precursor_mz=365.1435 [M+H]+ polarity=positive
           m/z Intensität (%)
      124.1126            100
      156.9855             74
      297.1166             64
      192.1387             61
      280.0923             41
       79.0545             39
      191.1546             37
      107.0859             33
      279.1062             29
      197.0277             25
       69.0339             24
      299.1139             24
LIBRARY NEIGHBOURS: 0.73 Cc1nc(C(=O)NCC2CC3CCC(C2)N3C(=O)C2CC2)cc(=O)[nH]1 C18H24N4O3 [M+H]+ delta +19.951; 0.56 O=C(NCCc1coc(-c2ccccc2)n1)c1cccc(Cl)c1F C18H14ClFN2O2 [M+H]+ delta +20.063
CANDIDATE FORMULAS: C21H26Cl2O (+0.4 ppm), C19H22ClFN2O2 (+2.3 ppm), C10H18F2N10OS (+2.3 ppm), C17H26F2O2S2 (+5.5 ppm); 100 CHNOPSFCl formulas within 10 ppm
FORMULA: C19H22ClFN2O2
PRECURSOR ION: C19H23ClFN2O2+
SMILES: O=C(NCC1CC2(CCC2)CN1C(=O)C1CC1)c1ccc(F)c(Cl)c1
INSTRUMENT: Bruker timsTOF Pro 2
COLLISION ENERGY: 40 eV
CCS: 191.0
